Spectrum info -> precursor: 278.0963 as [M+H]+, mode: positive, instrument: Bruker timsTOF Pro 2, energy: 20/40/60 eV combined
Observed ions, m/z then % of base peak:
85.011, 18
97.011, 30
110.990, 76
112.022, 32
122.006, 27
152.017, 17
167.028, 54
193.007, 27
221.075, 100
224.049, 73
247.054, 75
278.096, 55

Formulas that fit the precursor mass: C7H14F3N3O5 (+1.7 ppm), C13H15N3O2S (+1.9 ppm), C6H18ClFN5O2P (+7.1 ppm); 31 CHNOPSFCl formulas within 10 ppm. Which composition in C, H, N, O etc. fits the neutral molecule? C13H15N3O2S. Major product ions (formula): 247.054 C12H11N2O2S+, 224.049 C9H10N3O2S+, 193.007 C8H5N2O2S+, 167.028 C7H7N2OS+, 122.006 C6H4NS+. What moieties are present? urea, thiophene. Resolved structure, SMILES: CN(CC1CC1)C(=O)Nc1cc(-c2cccs2)on1.
